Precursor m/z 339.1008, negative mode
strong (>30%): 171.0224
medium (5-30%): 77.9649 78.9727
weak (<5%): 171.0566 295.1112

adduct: [M-H]-
formula: C15H20N2O5S
smiles: CC1(C)CC(CCC(=O)Nc2ccc(S(N)(=O)=O)cc2)C(=O)O1
instrument: Orbitrap ID-X
collision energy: NCE 45
